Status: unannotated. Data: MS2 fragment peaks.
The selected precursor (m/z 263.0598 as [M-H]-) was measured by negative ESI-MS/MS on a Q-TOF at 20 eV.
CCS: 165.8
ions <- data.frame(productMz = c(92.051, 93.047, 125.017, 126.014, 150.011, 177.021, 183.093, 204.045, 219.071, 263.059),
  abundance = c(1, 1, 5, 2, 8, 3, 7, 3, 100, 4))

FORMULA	C13H13ClN2O2
NAME	1-(4-chlorophenyl)-5-(propan-2-yl)-1H-pyrazole-4-carboxylic acid
SMILES	c1(Cl)ccc(-n2ncc(C(=O)O)c2C(C)C)cc1
